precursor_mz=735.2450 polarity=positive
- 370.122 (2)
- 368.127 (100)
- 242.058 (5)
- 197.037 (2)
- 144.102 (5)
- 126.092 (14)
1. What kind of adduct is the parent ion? [2M+H]+
2. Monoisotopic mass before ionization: 367.1187
3. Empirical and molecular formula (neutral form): C18H22ClNO5
4. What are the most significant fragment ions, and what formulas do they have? 368.127 C18H23ClNO5+; 144.102 C7H14NO2+; 126.092 C7H12NO+
5. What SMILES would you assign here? O=C(Cc1cc(Cl)c2c(c1)OCCCO2)NC1CCC(C(=O)O)CC1
6. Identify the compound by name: 4-[2-(9-chloro-3,4-dihydro-2H-1,5-benzodioxepin-7-yl)acetamido]cyclohexane-1-carboxylic acid
7. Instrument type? Bruker timsTOF Pro 2
8. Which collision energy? 40 eV
9. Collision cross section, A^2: 272.6
